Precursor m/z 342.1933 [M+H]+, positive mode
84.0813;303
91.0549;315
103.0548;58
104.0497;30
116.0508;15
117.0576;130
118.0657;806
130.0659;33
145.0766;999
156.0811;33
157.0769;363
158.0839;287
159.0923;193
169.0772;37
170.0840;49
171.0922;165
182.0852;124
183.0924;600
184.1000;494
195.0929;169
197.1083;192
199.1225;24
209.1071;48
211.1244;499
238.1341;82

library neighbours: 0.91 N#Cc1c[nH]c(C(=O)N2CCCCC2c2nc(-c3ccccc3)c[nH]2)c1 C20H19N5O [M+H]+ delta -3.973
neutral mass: 341.1852
candidate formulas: C18H23N5O2 (+2.5 ppm), C13H29FN3O4P (-5.7 ppm), C12H28ClN5O4 (+8.9 ppm), C11H28N5O5P (+9.4 ppm); 32 CHNOPSFCl formulas within 10 ppm
formula: C18H23N5O2
precursor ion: C18H24N5O2+
groups: amide, urea, benzene ring, piperidine, imidazole
smiles: O=C(CNC(=O)NC)N1CCCCC1c1nc(-c2ccccc2)c[nH]1
instrument: Bruker timsTOF Pro 2
collision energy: 60 eV
ccs: 182.1
